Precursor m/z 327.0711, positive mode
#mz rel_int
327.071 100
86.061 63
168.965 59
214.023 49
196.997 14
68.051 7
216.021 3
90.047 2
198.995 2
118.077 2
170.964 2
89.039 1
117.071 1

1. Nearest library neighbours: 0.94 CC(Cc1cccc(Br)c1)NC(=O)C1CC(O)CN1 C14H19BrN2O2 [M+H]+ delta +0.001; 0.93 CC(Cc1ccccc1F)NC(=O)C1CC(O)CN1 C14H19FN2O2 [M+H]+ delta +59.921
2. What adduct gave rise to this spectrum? [M+H]+
3. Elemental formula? C14H19BrN2O2
4. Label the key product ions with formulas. 214.023 C9H13BrN+; 196.997 C9H10Br+; 168.965 C7H6Br+; 86.061 C4H8NO+; 68.051 C4H6N+
5. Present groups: amide, alcohol, secondary amine, benzene ring, pyrrolidine, aryl bromide
6. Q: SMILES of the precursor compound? C1(O)CNC(C(=O)NC(C)Cc2ccccc2Br)C1
7. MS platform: Bruker timsTOF Pro 2
8. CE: 20/40/60 eV combined
9. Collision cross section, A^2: 166.3
